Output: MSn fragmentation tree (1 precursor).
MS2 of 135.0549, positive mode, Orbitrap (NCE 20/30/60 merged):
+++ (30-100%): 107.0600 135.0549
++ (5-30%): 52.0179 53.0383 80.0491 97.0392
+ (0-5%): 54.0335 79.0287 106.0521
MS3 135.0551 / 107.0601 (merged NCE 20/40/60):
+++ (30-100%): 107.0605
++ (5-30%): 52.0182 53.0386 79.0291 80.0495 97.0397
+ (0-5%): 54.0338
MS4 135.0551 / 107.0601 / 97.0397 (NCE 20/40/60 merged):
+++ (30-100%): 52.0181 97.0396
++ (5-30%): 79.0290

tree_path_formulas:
C7H7N2O+, minus CO gives C6H7N2+
- What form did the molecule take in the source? [M+H-H2O]+
- Which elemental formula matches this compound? C7H8N2O2
- Deduced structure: O=C(O)CCc1cnccn1
- What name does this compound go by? 3-(Pyrazin-2-yl)propanoic acid
